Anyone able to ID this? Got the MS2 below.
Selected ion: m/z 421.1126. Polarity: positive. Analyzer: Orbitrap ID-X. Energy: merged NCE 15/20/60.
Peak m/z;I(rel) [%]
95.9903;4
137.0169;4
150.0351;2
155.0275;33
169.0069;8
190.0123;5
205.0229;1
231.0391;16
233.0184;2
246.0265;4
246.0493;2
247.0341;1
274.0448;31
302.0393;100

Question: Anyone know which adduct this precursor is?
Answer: [M+H]+
Question: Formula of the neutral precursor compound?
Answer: C22H17FN4O2S
Question: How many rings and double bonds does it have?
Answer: 16
Question: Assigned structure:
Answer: Cc1nc2c(=O)n(CC(=O)N3CCc4ccccc43)nc(-c3ccc(F)cc3)c2s1
